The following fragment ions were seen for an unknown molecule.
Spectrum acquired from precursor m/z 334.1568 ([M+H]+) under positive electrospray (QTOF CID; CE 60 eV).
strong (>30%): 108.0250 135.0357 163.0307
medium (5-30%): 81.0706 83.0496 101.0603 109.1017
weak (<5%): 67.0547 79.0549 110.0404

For [M+H]+ the neutral molecule weighs 334.1568 - 1.0073 = 333.1495.
Exam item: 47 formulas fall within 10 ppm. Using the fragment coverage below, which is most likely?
C18H24NO3P +0.4 ppm, 84%
C17H20FN3O3 +2.0 ppm, 100%
C17H23N3O2S -4.7 ppm, 84%
C10H17F2N9O2 +6.6 ppm, 84%
Highest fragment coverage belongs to C17H20FN3O3, which deviates by +2.0 ppm and has RDBE 9.
Fragment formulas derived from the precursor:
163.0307 C8H4FN2O+, loss of C9H17NO2
135.0357 C7H4FN2+, loss of C10H17NO3
109.1017 C8H13+, loss of C9H8FN3O3
101.0603 C5H9O2+, loss of C12H12FN3O
83.0496 C5H7O+, loss of C12H14FN3O2
81.0706 C6H9+, loss of C11H12FN3O3
67.0547 C5H7+, loss of C12H14FN3O3
The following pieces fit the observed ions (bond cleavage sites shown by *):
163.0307 *C(=O)c1ncc2c(F)cccn12
135.0357 *c1ncc2c(F)cccn12
109.1017 *C(C)C1CC(*)C1(C)C
101.0603 *C(C(=O)O)C(*)(C)C
Our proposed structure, CC(NC(=O)c1ncc2c(F)cccn12)C1CC(C(=O)O)C1(C)C, matches the formula C17H20FN3O3.
Isomeric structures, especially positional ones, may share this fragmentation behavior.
